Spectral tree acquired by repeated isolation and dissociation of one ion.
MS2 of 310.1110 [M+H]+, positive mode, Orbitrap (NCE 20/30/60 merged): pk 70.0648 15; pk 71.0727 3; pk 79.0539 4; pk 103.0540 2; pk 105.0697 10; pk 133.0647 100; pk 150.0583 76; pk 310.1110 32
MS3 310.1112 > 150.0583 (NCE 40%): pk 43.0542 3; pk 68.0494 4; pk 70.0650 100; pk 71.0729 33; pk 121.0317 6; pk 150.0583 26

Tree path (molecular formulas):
C15H20NO4S+ -(C10H8O2)-> C5H12NO2S+
{"formula": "C15H19NO4S", "smiles": "CS(=O)(=O)C1CCN(C(=O)Cc2ccc3c(c2)CCO3)C1"}
